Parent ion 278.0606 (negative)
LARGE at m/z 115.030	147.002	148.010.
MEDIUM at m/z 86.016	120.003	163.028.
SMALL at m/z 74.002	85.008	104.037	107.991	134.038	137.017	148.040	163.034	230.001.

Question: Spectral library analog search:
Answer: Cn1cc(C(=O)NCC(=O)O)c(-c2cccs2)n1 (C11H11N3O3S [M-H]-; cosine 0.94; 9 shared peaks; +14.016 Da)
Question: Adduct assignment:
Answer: [M-H]-
Question: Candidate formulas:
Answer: C12H13N3O3S (+0.4 ppm), C8H16ClF2NO5 (-2.3 ppm), C15H9F4N (+2.7 ppm), C9H11F2N3O5 (+4.3 ppm); 40 CHNOPSFCl formulas within 10 ppm
Question: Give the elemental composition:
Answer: C12H13N3O3S
Question: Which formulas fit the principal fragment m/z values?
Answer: 163.034 C8H7N2S-; 148.010 C7H4N2S-; 147.002 C7H3N2S-
Question: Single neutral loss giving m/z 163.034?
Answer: C4H5NO3
Question: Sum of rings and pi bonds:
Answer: 8
Question: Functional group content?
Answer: carboxylic acid, amide, thiophene, pyrazole
Question: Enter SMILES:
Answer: CC(NC(=O)c1cn(C)nc1-c1cccs1)C(=O)O
Question: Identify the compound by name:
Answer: (2R)-2-{[1-methyl-3-(thiophen-2-yl)-1H-pyrazol-4-yl]formamido}propanoic acid
Question: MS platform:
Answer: Bruker timsTOF Pro 2
Question: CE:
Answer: 60 eV
Question: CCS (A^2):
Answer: 174.5
